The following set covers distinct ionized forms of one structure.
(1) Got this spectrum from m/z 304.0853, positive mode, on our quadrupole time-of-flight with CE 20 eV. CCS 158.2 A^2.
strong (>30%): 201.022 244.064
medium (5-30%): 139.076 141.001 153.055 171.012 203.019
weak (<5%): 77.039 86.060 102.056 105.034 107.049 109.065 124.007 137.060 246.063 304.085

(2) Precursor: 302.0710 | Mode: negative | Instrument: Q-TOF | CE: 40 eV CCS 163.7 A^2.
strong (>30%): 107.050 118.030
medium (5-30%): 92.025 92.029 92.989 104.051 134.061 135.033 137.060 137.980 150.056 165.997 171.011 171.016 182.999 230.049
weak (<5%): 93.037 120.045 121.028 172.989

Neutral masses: 303.0780 from 304.0853 as [M+H]+; 303.0783 from 302.0710 as [M-H]-.
Composition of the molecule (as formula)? C12H17NO6S. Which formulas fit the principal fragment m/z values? from the [M+H]+ precursor, 244.064 C10H14NO4S+, 201.022 C8H9O4S+, 171.012 C7H7O3S+, 141.001 C6H5O2S+, 139.076 C8H11O2+. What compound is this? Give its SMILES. COc1cccc(OC)c1S(=O)(=O)N(C)CCC(=O)O.
